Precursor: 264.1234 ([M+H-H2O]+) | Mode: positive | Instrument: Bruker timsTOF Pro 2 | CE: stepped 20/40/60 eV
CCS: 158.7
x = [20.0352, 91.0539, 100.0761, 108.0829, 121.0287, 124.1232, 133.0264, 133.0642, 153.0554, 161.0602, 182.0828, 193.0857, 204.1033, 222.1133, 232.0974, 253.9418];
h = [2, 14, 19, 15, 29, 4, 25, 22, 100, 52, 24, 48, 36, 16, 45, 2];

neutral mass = 281.1263
formula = C14H19NO5
rdbe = 6
smiles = COC(=O)c1cc(CN(C)C(=O)C2(CO)CC2)oc1C
name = methyl 5-({1-[1-(hydroxymethyl)cyclopropyl]-N-methylformamido}methyl)-2-methylfuran-3-carboxylate
